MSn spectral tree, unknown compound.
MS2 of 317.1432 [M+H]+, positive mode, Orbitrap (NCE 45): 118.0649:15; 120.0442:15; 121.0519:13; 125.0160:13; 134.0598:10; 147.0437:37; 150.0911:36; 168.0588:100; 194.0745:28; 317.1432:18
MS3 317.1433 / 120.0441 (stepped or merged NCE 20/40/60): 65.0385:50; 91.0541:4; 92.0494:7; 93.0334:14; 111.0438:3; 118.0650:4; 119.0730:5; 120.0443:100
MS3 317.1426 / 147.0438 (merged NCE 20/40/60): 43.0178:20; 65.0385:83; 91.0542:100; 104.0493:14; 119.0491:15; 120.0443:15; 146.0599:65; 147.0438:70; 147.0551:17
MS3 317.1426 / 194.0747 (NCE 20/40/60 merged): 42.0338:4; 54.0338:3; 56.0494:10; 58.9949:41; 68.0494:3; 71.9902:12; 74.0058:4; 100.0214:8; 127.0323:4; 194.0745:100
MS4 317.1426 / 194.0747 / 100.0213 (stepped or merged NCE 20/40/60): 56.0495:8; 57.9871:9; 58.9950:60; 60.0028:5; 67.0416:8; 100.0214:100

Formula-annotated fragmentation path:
C16H21N4OS+, minus C9H15N3S gives C7H6NO+
C16H21N4OS+, minus C7H9NO gives C9H12N3S+
formula	C16H20N4OS
smiles	COc1ccccc1N1CCN(c2nnc(C3CC3)s2)CC1
